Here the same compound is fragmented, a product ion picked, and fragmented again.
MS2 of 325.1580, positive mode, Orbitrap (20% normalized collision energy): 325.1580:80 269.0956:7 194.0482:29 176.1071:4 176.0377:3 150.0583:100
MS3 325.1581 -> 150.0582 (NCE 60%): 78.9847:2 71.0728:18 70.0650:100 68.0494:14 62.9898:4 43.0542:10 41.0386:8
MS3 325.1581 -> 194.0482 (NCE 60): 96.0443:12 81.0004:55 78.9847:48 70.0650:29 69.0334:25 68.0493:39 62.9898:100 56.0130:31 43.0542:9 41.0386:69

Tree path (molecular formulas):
C16H25N2O3S+ -(C11H13NO)-> C5H12NO2S+
Which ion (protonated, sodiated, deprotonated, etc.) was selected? [M+H]+
So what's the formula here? C16H24N2O3S
Write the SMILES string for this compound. CC(C)(C)c1ccc(NC(=O)N2CCC(S(C)(=O)=O)C2)cc1
